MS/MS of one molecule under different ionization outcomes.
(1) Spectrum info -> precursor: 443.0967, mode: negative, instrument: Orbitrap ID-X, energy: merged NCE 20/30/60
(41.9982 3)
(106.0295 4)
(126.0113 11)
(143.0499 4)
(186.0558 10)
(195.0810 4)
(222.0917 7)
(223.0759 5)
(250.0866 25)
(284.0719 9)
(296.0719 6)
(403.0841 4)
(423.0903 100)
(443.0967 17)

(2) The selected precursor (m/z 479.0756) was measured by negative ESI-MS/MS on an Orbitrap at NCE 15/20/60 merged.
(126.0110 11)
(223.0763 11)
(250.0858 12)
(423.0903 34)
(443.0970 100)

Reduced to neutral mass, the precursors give 444.1040 from 443.0967 as [M-H]-, 444.1062 from 479.0756 as [M+Cl]-.
Formula	C23H19ClF2N2O3
Fragments	from the [M+Cl]- precursor, 443.0970 C23H18ClF2N2O3-, 423.0903 C23H17ClFN2O3-, 223.0763 C15H11O2-, 126.0110 C6H5ClN-
Class	Benzoyl derivatives
Smiles	C1C(C(=O)Nc2ccc(Cl)cc2)CN(C(=O)c2cccc(-c3ccco3)c2)CC1(F)F
